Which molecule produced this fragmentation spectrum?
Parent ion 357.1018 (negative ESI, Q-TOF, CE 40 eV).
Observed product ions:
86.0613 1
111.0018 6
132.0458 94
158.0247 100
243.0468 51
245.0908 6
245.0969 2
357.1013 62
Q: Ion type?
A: [M-H]-
Q: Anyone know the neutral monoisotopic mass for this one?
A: 358.1084
Q: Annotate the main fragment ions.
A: 245.0908 C13H13N2O3-, 158.0247 C9H4NO2-, 132.0458 C8H6NO-, 111.0018 C6H4Cl-
Q: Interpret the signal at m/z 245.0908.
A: C13H13N2O3-
Q: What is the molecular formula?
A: C19H19ClN2O3
Q: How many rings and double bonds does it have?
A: 11
Q: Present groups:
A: amide; benzene ring; morpholine; aryl chloride
Q: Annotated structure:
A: O=C(Nc1ccc(CC(=O)N2CCOCC2)cc1)c1cccc(Cl)c1
